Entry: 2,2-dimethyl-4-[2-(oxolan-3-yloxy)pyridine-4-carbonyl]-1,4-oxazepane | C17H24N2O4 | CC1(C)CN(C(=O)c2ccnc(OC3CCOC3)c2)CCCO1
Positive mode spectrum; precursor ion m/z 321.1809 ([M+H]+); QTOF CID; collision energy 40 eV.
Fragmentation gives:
dominant [> 30 %]: 122.0240; 251.1395
intermediate [5–30 %]: 71.0495; 84.0812; 94.0290; 96.0449; 112.1124; 129.1155; 176.0717; 179.0822; 180.0661; 233.1292
CCS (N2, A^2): 180.9
